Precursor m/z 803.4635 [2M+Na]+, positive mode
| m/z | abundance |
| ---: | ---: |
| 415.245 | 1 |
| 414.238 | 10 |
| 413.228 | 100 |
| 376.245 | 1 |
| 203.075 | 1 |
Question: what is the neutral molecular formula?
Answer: C19H30N6O3
Question: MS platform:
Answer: Bruker timsTOF Pro 2
Question: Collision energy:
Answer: 40 eV
Question: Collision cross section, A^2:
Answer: 281.9
